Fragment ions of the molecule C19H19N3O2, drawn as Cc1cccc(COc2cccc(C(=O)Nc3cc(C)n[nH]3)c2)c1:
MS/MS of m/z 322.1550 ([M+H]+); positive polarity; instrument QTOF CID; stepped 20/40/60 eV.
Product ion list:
77.039=10 C6H5+; 79.055=10 C6H7+; 93.034=2 C6H5O+; 103.052=10; 105.070=100 C8H9+
121.029=7 C7H5O2+; 171.080=9; 179.086=3 C14H11+; 199.075=5; 225.092=4 C15H13O2+
304.145=20 C19H18N3O+; 322.156=69 C19H20N3O2+
